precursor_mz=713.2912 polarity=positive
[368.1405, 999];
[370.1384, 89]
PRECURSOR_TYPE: [2M+Na]+. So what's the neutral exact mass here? 345.1511. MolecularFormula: C18H23N3O2S. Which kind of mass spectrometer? Bruker timsTOF Pro 2. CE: 60 eV. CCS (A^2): 260.0.
